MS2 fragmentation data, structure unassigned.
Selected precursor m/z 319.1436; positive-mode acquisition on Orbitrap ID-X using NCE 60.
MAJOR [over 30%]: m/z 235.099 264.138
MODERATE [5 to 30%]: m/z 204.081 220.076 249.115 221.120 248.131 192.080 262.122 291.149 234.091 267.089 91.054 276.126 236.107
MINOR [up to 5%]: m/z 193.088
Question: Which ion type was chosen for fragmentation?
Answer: [M+H]+
Question: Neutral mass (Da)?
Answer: 318.1368
Question: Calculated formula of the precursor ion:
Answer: C20H19N2O2+
Question: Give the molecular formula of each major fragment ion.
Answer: 291.149 C19H19N2O+; 248.131 C17H16N2+; 235.099 C16H13NO+; 234.091 C16H12NO+; 220.076 C15H10NO+; 204.081 C15H10N+; 192.080 C14H10N+; 91.054 C7H7+
Question: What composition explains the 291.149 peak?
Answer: C19H19N2O+
Question: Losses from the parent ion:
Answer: CO (carbon monoxide) to 291.149
Question: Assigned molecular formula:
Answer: C20H18N2O2
Question: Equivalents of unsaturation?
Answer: 13
Question: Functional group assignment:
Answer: amide; methoxy; benzene ring; pyridine
Question: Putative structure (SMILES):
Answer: COc1cccc(-c2cc(C(=O)NC3CC3)c3ccccc3n2)c1
